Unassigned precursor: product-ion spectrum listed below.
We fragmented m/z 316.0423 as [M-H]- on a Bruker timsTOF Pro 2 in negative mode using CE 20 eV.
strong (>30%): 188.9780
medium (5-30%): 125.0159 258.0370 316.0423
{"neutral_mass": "317.0489", "precursor_ion": "C13H15ClNO4S-", "fragments": "258.0370 C11H13ClNO2S-, 188.9780 C7H6ClO2S-, 125.0159 C7H6Cl-", "formula": "C13H16ClNO4S", "rdbe": "6", "groups": "carboxylic acid; sulfonamide; benzene ring; aryl chloride", "name": "2-[N-(cyclopropylmethyl)-4-chloro-2-methylbenzenesulfonamido]acetic acid", "smiles": "C(=O)(O)CN(CC1CC1)S(=O)(=O)c1ccc(Cl)cc1C"}
